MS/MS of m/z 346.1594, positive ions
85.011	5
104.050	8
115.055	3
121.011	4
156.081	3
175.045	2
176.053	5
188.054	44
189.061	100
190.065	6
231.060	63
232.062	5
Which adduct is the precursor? [M+H]+
Formula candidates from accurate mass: C13H26F2NO5P (+1.3 ppm), C18H23N3O2S (+3.0 ppm), C10H27N5O4S2 (+4.9 ppm); 58 CHNOPSFCl formulas within 10 ppm
Deduce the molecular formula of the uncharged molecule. C18H23N3O2S
Fragment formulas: 231.060 C12H11N2OS+; 189.061 C11H11NS+; 188.054 C11H10NS+
What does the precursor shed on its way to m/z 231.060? C6H13NO
Resolved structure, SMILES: Cc1nc(-c2ccccc2)sc1CNC(=O)N1CCCC(CO)C1
Instrument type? Bruker timsTOF Pro 2
Which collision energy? 60 eV
Collision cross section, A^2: 186.8
